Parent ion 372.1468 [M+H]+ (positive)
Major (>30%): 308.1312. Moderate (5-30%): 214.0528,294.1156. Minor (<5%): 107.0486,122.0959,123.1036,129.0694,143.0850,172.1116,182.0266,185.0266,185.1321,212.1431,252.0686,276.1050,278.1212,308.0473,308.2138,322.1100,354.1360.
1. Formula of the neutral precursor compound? C17H25NO6S
2. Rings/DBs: 6
3. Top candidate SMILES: COCc1cccc(S(=O)(=O)N2CCC(O)(C(C)(C)C(=O)O)CC2)c1
4. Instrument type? Orbitrap ID-X
5. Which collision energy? NCE 20
